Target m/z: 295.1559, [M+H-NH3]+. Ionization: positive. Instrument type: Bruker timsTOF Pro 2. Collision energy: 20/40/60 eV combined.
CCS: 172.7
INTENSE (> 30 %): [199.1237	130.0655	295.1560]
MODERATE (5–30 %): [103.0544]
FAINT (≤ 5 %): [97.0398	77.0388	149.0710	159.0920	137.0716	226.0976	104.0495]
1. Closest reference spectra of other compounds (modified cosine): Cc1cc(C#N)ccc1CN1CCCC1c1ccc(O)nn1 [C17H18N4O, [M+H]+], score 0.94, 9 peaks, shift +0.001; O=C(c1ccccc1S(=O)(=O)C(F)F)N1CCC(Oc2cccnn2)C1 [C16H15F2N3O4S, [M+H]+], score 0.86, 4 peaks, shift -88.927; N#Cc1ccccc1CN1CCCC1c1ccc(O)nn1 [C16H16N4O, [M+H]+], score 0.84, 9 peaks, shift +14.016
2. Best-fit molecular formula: C17H21N5O
3. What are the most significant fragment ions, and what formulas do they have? 199.1237 C13H15N2+, 130.0655 C9H8N+, 103.0544 C8H7+
4. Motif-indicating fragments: 77.0388 = phenyl
5. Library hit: 4-amino-N-({4-[(pyrrolidin-1-yl)methyl]phenyl}methyl)pyrimidine-5-carboxamide
6. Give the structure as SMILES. c1(C(=O)NCc2ccc(CN3CCCC3)cc2)cncnc1N
